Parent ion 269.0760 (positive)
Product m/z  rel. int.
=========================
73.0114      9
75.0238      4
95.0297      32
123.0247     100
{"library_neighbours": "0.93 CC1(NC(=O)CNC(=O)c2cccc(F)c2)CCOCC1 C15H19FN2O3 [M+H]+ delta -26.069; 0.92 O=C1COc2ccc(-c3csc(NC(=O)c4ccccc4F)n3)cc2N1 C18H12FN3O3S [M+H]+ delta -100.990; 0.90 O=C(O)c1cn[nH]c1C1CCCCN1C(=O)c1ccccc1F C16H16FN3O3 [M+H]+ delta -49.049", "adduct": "[M+H]+", "neutral_mass": "268.0682", "candidate_formulas": "C12H13FN2O2S (+2.0 ppm), C7H14ClFN6S (+5.2 ppm), C14H14ClFO2 (+7.8 ppm); 31 CHNOPSFCl formulas within 10 ppm", "formula": "C12H13FN2O2S", "precursor_ion": "C12H14FN2O2S+", "rdbe": "7", "smiles": "Fc1ccc(C(=O)NCC(=O)NC2CSC2)cc1", "name": "2-[(4-fluorophenyl)formamido]-N-(thietan-3-yl)acetamide", "instrument": "Bruker timsTOF Pro 2", "collision_energy": "40 eV", "ccs": "161.7"}
